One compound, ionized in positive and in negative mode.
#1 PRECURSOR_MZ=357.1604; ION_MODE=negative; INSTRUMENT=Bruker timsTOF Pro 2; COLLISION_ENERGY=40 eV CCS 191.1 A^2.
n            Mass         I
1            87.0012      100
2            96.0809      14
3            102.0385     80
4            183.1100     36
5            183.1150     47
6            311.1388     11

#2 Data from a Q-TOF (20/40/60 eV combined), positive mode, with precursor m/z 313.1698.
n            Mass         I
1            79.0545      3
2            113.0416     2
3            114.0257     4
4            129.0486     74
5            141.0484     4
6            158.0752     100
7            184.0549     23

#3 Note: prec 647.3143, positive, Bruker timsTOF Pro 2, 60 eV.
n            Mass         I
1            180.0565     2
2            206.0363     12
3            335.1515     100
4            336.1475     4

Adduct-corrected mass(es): 312.1622 from 357.1604 as [M+HCOO]-, 312.1625 from 313.1698 as [M+H]+, 312.1625 from 647.3143 as [2M+Na]+.
formula	C14H24N4O2S
fragments	from the [M+H]+ precursor, 184.0549 C7H10N3OS+; 158.0752 C6H12N3S+; 141.0484 C6H9N2S+; 129.0486 C5H9N2S+; 114.0257 C4H6N2S+
smiles	CC(C)c1nnc(CNC(=O)NC(C)C2CCOCC2)s1
